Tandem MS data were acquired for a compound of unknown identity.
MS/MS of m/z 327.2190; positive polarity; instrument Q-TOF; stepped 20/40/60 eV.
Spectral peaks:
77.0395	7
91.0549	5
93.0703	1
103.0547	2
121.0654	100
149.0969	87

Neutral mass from [M+H]+: 327.2190 - 1.0073 = 326.2117 Da.
formula_candidates=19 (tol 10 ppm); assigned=C19H26N4O; error=+3.3 ppm; rdbe=9
Assign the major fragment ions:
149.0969 C10H13O+, loss of C9H14N4
121.0654 C8H9O+, loss of C11H18N4
91.0549 C7H7+, loss of C12H20N4O; benzyl/tropylium
77.0395 C6H5+, loss of C13H22N4O; phenyl
Identity: 2-{4-[(4-ethoxy-2-methylphenyl)methyl]piperazin-1-yl}-3-methylpyrazine, C19H26N4O, structure CCOc1ccc(CN2CCN(c3nccnc3C)CC2)c(C)c1.
